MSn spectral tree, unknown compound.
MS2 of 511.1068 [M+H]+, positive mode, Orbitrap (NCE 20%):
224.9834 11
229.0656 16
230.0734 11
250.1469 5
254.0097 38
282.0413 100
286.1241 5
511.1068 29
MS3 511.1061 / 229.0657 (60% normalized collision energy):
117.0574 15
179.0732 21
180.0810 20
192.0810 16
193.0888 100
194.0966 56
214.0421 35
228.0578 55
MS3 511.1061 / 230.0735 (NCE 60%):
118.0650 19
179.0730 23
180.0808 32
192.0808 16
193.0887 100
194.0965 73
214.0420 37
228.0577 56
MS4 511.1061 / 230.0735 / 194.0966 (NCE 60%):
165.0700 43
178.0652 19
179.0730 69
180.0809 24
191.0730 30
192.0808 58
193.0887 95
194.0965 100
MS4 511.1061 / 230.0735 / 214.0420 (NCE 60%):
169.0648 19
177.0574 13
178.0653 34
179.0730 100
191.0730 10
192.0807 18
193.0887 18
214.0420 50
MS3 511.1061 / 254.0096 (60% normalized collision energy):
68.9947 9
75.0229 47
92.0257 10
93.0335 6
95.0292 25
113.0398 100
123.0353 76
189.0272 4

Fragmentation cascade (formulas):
C24H23ClF3N2O3S+, minus C10H10F3NO3S gives C14H13ClN+, minus ClH gives C14H12N+
C24H23ClF3N2O3S+, minus C10H10F3NO3S gives C14H13ClN+, minus CH4 gives C13H9ClN+
C24H23ClF3N2O3S+, minus C16H16ClN gives C8H7F3NO3S+
formula: C24H22ClF3N2O3S
name: RTC-5
smiles: Clc1ccc2c(c1)N(CCCNS(=O)(=O)c1ccc(OC(F)(F)F)cc1)c1ccccc1CC2
